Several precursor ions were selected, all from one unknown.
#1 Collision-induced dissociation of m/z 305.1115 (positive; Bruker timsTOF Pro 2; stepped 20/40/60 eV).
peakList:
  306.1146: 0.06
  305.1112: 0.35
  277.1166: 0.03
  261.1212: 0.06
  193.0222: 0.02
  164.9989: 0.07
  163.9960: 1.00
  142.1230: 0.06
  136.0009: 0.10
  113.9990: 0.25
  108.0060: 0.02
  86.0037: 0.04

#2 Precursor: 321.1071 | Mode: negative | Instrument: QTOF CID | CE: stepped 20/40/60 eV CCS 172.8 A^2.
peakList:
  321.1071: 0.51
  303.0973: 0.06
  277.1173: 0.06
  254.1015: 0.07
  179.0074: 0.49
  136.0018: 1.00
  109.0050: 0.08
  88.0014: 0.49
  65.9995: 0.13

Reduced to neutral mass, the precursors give 322.1148 from 305.1115 as [M+H-H2O]+; 322.1144 from 321.1071 as [M-H]-.
FORMULA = C13H17F3N2O4
FRAGMENTS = from the [M-H]- precursor, 303.0973 C13H14F3N2O3-, 277.1173 C12H16F3N2O2-, 179.0074 C5H2F3N2O2-, 136.0018 C4HF3NO-
NAME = (3S)-5-methyl-3-({[5-(trifluoromethyl)-1,3-oxazol-4-yl]formamido}methyl)hexanoic acid
SMILES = CC(C)CC(CNC(=O)c1ncoc1C(F)(F)F)CC(=O)O
